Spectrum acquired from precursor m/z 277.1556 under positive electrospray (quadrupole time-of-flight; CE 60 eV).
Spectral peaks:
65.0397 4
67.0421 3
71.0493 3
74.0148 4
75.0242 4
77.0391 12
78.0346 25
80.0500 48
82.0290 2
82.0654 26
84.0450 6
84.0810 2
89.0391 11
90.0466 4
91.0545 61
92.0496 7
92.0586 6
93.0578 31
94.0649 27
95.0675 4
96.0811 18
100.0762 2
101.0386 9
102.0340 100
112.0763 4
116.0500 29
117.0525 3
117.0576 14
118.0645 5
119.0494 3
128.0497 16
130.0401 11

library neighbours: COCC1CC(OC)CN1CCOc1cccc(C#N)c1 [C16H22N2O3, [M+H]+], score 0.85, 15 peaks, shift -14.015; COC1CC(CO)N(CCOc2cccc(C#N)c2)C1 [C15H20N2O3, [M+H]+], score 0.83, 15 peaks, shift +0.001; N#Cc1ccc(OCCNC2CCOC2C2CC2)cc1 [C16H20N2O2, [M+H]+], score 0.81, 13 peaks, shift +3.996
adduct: [M+H]+
formula: C15H20N2O3
diagnostic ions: 77.0391 = phenyl
smiles: O(CCN1CC(OC)C(OC)C1)c1cccc(C#N)c1
